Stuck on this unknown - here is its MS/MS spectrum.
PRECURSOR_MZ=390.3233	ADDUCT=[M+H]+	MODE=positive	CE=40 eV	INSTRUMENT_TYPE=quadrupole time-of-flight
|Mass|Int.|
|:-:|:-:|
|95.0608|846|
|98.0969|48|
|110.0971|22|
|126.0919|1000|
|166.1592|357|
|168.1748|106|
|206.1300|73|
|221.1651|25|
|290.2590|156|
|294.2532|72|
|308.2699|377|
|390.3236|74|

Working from [M+H]+: M = 390.3233 - 1.0073 = 389.3160 Da.
10 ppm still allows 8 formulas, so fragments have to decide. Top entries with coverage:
C22H39N5O +1.4 ppm, 100%
C19H40FN5O2 -1.5 ppm, 52%
C20H44N3O2P -2.8 ppm, 52%
C19H43N5OS -7.2 ppm, 50%
C22H44FNOS +8.4 ppm, 50%
Result: C22H39N5O explains the most MS/MS signal at +1.4 ppm, RDBE 6.
Fragment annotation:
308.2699 C18H34N3O+, loss of C4H6N2
290.2590 C18H32N3+, loss of C4H8N2O
206.1300 C11H16N3O+, loss of C11H24N2
168.1748 C11H22N+, loss of C11H18N4O
166.1592 C11H20N+, loss of C11H20N4O
126.0919 C7H12NO+, loss of C15H28N4
95.0608 C5H7N2+, loss of C17H33N3O
Substructure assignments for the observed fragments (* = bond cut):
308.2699 *CN1CCC(C(=O)NCC2CCN(CCC(C)C)CC2)CC1
206.1300 *C(=O)C1CCN(Cc2nccn2C)CC1
168.1748 *CC1CCN(CCC(C)C)CC1
166.1592 *CC1CCN(CCC(C)C)CC1
Candidate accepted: C1CC(CNC(=O)C2CCN(Cc3nccn3C)CC2)CCN1CCC(C)C, C22H39N5O.
